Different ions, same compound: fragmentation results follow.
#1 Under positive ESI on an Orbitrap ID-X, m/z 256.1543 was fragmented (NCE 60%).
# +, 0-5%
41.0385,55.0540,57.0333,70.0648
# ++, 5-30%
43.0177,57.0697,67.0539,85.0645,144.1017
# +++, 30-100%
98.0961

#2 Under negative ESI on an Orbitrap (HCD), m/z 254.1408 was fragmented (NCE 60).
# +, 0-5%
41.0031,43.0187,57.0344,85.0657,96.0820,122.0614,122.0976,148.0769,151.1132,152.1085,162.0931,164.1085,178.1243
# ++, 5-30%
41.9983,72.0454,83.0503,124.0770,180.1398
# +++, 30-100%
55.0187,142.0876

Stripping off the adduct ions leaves 255.1470 from 256.1543 as [M+H]+, 255.1481 from 254.1408 as [M-H]-.
Molecular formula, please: C13H21NO4
Major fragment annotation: from the [M-H]- precursor, 180.1398 C11H18NO-; 142.0876 C7H12NO2-; 124.0770 C7H10NO-; 55.0187 C3H3O-; 41.9983 CNO-
Give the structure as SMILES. CC1CCCN(C(=O)C2CCCOC2)C1C(=O)O
